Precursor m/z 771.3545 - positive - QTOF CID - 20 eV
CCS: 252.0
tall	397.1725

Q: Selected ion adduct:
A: [2M+Na]+
Q: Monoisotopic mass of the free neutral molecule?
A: 374.1817
Q: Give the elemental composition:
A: C18H25F3N2O3
Q: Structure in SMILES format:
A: C1(C)(C)C(C(F)(F)F)CCN1C(=O)NCCc1ccc(OC)cc1OC
